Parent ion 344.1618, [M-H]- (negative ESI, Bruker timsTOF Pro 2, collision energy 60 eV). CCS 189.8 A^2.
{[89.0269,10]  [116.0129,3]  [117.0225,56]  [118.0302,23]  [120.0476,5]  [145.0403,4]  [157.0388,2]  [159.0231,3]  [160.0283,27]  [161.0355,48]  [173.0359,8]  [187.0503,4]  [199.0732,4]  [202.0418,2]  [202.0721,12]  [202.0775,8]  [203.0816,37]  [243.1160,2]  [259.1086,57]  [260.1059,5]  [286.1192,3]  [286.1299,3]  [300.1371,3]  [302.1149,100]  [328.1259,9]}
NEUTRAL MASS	345.1689
FORMULA	C18H23N3O4
FRAGMENTS	302.1149 C15H16N3O4-; 259.1086 C14H15N2O3-; 203.0816 C11H11N2O2-; 161.0355 C8H5N2O2-; 160.0283 C8H4N2O2-
NEUTRAL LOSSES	C3H6 (propene) to 302.1149
RDBE	9
SMILES	c1c(C(=O)N2CCOC(CC)C2)ccc2c(=O)n(C(C)C)c(=O)[nH]c12
